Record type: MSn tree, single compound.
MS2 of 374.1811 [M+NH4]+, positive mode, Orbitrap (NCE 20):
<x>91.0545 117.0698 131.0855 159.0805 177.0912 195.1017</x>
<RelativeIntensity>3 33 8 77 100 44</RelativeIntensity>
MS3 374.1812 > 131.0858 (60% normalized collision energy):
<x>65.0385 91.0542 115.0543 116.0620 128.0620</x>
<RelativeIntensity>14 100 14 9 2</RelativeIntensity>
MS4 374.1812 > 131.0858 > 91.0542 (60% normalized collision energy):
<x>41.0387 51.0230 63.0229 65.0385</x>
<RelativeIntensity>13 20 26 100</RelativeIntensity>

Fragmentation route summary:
C17H28NO8+ -(C7H17NO8)-> C10H11+ -(C3H4)-> C7H7+
{"formula": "C17H24O8", "smiles": "c1ccccc1CCC(CC(=O)O)OC1OC(CO)C(O)C(O)C1O", "name": "(3R)-5-phenyl-3-[(2R,3R,4S,5S,6R)-3,4,5-trihydroxy-6-(hydroxymethyl)oxan-2-yl]oxypentanoic acid"}
